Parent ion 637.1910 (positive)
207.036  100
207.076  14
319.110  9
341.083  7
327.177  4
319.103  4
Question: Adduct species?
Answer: [2M+H]+
Question: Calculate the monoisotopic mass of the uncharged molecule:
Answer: 318.0928
Question: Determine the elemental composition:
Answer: C15H12F2N4O2
Question: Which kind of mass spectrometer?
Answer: Bruker timsTOF Pro 2
Question: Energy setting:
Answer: 40 eV
Question: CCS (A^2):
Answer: 246.3
